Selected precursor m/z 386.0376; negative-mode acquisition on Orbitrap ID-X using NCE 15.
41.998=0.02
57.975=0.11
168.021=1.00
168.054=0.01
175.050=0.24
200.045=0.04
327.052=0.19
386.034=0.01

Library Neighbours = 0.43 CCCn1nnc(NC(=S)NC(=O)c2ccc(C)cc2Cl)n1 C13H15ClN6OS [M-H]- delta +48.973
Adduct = [M-H]-
Candidate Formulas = C15H17NO7S2 (+0.6 ppm), C18H14ClN3O3S (+1.1 ppm), C15H21Cl2F2NS2 (-3.0 ppm), C14H12F3N5OS2 (+3.5 ppm); 96 CHNOPSFCl formulas within 5 ppm
Formula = C18H14ClN3O3S
Rdbe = 13
Smiles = Cc1ccc(C(=O)NC(=S)Nc2ccc3c(c2)C(=O)N(C)C3=O)cc1Cl
